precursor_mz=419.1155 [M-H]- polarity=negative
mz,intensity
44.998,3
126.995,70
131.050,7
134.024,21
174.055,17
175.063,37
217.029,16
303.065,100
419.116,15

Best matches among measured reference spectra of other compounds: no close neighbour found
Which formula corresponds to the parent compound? C24H21ClN2O3
Proposed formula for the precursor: C24H20ClN2O3-
Which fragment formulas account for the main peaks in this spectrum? 303.065 C16H14ClNO3-, 134.024 C7H4NO2-, 126.995 C6H4ClO-
Functional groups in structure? amide, nitrile, benzene ring, aryl chloride
Predicted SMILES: CC(C)(Oc1ccc(Cl)cc1)C(=O)Nc1ccc(OCc2ccc(C#N)cc2)cc1
Identify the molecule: AMPK activator 4
MS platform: Orbitrap ID-X
Collision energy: stepped or merged NCE 15/20/60
